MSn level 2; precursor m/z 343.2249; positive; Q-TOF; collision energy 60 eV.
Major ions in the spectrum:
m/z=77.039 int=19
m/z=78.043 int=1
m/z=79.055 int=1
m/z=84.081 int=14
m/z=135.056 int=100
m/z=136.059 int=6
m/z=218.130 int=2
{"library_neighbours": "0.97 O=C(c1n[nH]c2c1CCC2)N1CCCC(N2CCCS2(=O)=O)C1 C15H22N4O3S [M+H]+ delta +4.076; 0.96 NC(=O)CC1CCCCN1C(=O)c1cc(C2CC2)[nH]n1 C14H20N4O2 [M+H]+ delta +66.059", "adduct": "[M+H]+", "neutral_mass": "342.2168", "formula": "C18H26N6O", "smiles": "CC(C)(C)n1nc(C(=O)N2CCCC(n3cncn3)C2)cc1C1CC1"}
